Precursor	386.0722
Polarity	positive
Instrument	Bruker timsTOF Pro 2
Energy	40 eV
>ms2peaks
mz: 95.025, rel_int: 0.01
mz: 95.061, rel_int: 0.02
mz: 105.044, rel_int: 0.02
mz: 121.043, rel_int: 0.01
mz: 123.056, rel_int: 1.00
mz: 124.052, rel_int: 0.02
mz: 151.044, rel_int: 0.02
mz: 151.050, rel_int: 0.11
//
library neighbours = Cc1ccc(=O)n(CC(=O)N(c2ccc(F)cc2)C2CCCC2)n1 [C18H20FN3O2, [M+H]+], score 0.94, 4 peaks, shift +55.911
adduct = [M+H]+
candidate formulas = C19H16ClN3O2S (-0.7 ppm), C13H15ClF3N3O5 (-0.8 ppm), C12H16FNO12 (-1.9 ppm), C15H14F2N3O5P (+2.6 ppm), C10H21F2NO8S2 (-7.1 ppm); 171 CHNOPSFCl formulas within 10 ppm
formula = C19H16ClN3O2S
precursor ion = C19H17ClN3O2S+
fragments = 151.050 C7H7N2O2+, 123.056 C6H7N2O+
groups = amide, benzene ring, aryl chloride
smiles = Cc1ccc(=O)n(CC(=O)Nc2ccc(Sc3ccccc3Cl)cc2)n1
name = N-{4-[(2-chlorophenyl)sulfanyl]phenyl}-2-(3-methyl-6-oxo-1,6-dihydropyridazin-1-yl)acetamide
